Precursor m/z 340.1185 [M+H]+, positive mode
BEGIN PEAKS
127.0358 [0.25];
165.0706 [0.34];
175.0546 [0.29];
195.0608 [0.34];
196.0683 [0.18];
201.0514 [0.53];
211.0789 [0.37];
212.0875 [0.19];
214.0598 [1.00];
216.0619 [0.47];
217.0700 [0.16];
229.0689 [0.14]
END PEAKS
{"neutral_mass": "339.1105", "formula": "C17H19F2NO2S", "precursor_ion": "C17H20F2NO2S+", "smiles": "CC(C)S(=O)(=O)Cc1cccc(NCc2ccc(F)c(F)c2)c1", "instrument": "Bruker timsTOF Pro 2", "collision_energy": "60 eV", "ccs": "182.2"}
